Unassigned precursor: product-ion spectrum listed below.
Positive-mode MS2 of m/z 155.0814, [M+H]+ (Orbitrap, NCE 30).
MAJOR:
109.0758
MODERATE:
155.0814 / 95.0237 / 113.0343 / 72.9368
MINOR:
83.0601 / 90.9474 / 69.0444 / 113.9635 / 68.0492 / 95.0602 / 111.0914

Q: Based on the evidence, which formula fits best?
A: C7H10N2O2
Q: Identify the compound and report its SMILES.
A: Cc1n[nH]c(C)c1CC(=O)O
